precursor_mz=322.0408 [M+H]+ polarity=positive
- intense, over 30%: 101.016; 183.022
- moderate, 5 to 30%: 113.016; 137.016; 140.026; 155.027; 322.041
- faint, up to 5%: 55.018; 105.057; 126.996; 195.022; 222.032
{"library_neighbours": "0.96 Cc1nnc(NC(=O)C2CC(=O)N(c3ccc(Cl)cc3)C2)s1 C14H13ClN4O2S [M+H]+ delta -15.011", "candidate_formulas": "C10H11NO11 (+1.0 ppm), C14H12ClN3O2S (-1.1 ppm), C6H14Cl2FN7OS (-2.0 ppm); 40 CHNOPSFCl formulas within 5 ppm", "formula": "C14H12ClN3O2S", "precursor_ion": "C14H13ClN3O2S+", "fragments": "222.032 C11H9ClNO2+; 183.022 C7H7N2O2S+; 155.027 C6H7N2OS+; 140.026 C7H7ClN+; 137.016 C6H5N2S+; 126.996 C4H3N2OS+; 113.016 C4H5N2S+; 101.016 C3H5N2S+", "smiles": "O=C1CC(C(=O)Nc2nccs2)CN1c1cccc(Cl)c1", "instrument": "Orbitrap ID-X", "collision_energy": "NCE 20/30/60 merged"}
